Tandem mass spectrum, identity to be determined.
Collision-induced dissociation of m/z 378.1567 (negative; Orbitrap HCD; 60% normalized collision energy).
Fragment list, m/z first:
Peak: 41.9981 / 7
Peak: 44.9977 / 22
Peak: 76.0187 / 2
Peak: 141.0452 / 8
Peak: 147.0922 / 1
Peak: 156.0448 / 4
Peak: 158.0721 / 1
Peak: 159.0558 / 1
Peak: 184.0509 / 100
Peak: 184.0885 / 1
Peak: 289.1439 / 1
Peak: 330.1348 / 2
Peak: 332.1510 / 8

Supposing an [M+HCOO]- ion, M works out to 378.1567 - 44.9982 = 333.1585 Da.
Filtering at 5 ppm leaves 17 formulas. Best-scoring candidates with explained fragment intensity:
C15H24FNO6 -0.8 ppm, 27%
C19H19N5O -1.4 ppm, 100%
C11H21ClFN9 -2.3 ppm, 28%
C16H20FN5O2 -4.8 ppm, 98%
Taking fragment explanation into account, C19H19N5O ranks highest (-1.4 ppm; RDBE 13).
Assign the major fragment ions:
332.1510 C19H18N5O-, loss of formic acid from the adduct (CH2O2)
184.0509 C10H6N3O-, loss of C10H14N2O2
156.0448 C10H6NO-, loss of C10H14N4O2
141.0452 C9H5N2-, loss of C11H15N3O3
41.9981 CNO-, loss of C19H20N4O2; cyanate
Matched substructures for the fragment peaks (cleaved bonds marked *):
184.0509 *C(=O)Nc1cccc(-c2ccn[nH]2)c1
141.0452 *c1cccc(-c2ccn[nH]2)c1
The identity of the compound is O=C(Nc1cccc(-c2ccn[nH]2)c1)c1ccc(N2CCCC2)nc1, formula C19H19N5O.
